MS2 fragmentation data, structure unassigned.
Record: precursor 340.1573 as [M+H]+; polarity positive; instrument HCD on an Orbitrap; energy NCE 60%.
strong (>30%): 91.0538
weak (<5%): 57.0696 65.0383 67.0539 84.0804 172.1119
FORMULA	C17H25NO4S
SMILES	CC(C)COC(=O)N1CCC(S(=O)(=O)Cc2ccccc2)CC1
NAME	isobutyl 4-(benzylsulfonyl)piperidine-1-carboxylate
